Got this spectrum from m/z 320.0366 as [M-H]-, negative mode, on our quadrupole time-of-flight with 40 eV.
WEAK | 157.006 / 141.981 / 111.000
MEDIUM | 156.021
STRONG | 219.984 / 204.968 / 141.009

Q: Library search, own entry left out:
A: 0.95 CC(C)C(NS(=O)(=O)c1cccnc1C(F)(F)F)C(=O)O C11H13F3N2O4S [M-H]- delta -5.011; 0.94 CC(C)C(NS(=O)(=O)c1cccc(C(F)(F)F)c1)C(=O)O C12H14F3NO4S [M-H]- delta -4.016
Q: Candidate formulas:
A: C12H16ClNO5S (+0.3 ppm), C10H18ClF2NO2S2 (+1.0 ppm), C9H18F2NO3PS2 (+1.6 ppm), C12H9FN5O3P (+3.7 ppm), C7H11ClF3N5O4 (-4.0 ppm); 82 CHNOPSFCl formulas within 10 ppm
Q: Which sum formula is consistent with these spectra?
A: C12H16ClNO5S
Q: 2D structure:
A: COc1cc(S(=O)(=O)NC(C(=O)O)C(C)C)ccc1Cl
